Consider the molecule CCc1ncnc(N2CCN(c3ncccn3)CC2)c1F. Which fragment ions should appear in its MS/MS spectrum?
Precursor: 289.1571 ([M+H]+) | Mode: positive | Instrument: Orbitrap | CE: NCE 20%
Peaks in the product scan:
+++ over 30%: 289.158 | ++ 5 to 30%: 148.087, 168.093 | + up to 5%: 122.071, 149.082
